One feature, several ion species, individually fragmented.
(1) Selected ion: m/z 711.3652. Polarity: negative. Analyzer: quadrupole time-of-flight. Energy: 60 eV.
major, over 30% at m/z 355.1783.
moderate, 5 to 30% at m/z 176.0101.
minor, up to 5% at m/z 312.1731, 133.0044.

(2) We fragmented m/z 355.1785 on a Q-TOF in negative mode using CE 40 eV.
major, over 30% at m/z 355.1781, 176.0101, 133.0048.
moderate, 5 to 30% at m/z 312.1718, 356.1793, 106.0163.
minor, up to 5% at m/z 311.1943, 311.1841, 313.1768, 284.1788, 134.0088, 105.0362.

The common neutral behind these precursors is 356.1862 from 711.3652 as [2M-H]-, 356.1858 from 355.1785 as [M-H]-.
What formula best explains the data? C19H24N4O3. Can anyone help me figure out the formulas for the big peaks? from the [2M-H]- precursor, 355.1783 C19H23N4O3-, 176.0101 C7H2N3O3-. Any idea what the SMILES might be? C12(CN(C)C(=O)Cn3c(=O)[nH]cc(C#N)c3=O)CC3CC(CC(C3)C1)C2.
